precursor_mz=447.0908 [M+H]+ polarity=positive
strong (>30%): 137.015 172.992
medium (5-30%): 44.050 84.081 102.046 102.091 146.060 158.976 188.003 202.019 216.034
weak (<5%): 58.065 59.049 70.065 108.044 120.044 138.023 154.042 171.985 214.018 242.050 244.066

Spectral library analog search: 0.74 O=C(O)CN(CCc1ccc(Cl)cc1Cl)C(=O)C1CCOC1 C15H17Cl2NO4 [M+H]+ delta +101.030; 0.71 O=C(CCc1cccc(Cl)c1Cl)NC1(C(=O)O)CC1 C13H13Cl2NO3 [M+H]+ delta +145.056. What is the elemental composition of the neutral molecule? C19H24Cl2N2O4S. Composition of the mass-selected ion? C19H25Cl2N2O4S+. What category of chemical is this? Benzenoids > Benzene and substituted derivatives > Sulfanilides. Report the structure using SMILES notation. CN(CCc1ccc(Cl)c(Cl)c1)CC(O)COc1ccc(NS(C)(=O)=O)cc1. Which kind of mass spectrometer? Orbitrap ID-X. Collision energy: NCE 60.
